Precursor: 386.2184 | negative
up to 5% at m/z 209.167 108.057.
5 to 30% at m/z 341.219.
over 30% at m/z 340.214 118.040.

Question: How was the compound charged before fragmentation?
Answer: [M+HCOO]-
Question: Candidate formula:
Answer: C19H27N5O
Question: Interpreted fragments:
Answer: 340.214 C19H26N5O-, 118.040 C6H4N3-
Question: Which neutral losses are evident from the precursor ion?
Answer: CH2O2 (formic acid from the adduct) to 340.214
Question: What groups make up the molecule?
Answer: amide, tertiary amine, nitrile, pyridine, piperidine, pyrrolidine
Question: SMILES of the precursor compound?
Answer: N#Cc1ccc(N2CCC(C(=O)NCCCN3CCCC3)CC2)cn1
Question: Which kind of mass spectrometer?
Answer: Bruker timsTOF Pro 2
Question: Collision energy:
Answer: stepped 20/40/60 eV
Question: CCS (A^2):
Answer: 205.2
